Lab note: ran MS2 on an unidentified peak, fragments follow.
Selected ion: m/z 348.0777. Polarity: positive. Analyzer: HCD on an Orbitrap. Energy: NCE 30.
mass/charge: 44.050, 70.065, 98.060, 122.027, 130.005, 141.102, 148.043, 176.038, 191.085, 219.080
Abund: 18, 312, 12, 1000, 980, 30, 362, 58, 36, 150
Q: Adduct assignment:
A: [M+H]+
Q: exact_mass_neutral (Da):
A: 347.0707
Q: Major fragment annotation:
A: 219.080 C8H15N2O3S+; 176.038 C6H10NO3S+; 130.005 C5H5ClNO+; 122.027 C3H8NO2S+; 70.065 C4H8N+
Q: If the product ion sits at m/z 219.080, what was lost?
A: C5H4ClNO
Q: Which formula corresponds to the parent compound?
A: C13H18ClN3O4S
Q: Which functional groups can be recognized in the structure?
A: amide, sulfonamide, pyridine, pyrrolidine, aryl chloride
Q: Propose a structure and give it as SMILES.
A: CN(CC(=O)N1CCC(Oc2ccncc2Cl)C1)S(C)(=O)=O
